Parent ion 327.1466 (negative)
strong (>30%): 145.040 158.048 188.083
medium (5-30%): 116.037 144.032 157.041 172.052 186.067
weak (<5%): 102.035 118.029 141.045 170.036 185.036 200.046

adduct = [M-H]-
formula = C17H20N4O3
smiles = CCN1CC(C(=O)N(C)Cc2nc3ccccc3c(=O)[nH]2)CC1=O
instrument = Bruker timsTOF Pro 2
collision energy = 60 eV
ccs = 179.4
